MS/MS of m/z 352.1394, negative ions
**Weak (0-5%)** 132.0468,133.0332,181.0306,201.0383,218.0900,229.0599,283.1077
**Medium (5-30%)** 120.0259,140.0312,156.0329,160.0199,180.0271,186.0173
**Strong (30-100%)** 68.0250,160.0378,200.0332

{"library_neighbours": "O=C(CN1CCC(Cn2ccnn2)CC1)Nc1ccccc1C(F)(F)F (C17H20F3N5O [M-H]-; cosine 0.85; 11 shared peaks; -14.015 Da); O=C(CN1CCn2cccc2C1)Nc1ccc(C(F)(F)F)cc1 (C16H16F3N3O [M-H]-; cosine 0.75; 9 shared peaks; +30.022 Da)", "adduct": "[M-H]-", "neutral_mass": "353.1463", "formula": "C16H18F3N5O", "groups": "amide; tertiary amine; benzene ring; piperidine; trifluoromethyl", "smiles": "c1ccc(NC(=O)CN2CCCC(n3ccnn3)C2)c(C(F)(F)F)c1", "instrument": "Bruker timsTOF Pro 2", "collision_energy": "60 eV", "ccs": "178.7"}
